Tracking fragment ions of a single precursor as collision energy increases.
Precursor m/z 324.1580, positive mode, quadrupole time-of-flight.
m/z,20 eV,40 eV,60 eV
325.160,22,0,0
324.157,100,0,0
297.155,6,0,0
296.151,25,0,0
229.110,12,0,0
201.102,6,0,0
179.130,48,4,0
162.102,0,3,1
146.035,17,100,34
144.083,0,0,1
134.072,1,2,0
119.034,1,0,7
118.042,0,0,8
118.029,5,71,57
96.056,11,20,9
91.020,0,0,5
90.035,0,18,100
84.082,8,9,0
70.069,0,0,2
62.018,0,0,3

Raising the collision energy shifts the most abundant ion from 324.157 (C16H18N7O+) to 90.035 (C6H4N+).
Adduct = [M+H]+
Formula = C16H17N7O
Name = N-[1-(1H-1,2,3-benzotriazole-5-carbonyl)piperidin-4-yl]pyridazin-3-amine
Smiles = O=C(c1ccc2[nH]nnc2c1)N1CCC(Nc2cccnn2)CC1
